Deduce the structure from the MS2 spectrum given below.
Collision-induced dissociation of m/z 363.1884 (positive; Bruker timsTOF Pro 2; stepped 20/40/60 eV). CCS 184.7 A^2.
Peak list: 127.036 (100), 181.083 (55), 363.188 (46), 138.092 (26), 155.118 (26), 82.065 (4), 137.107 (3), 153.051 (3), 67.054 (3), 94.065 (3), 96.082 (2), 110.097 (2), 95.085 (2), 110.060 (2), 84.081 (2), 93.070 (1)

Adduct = [M+H]+
Formula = C20H24F2N2O2
Smiles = O=C1CCC(NC(=O)C2(c3cc(F)cc(F)c3)CCCC2)C2(CCC2)N1
Name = 1-(3,5-difluorophenyl)-N-{6-oxo-5-azaspiro[3.5]nonan-9-yl}cyclopentane-1-carboxamide
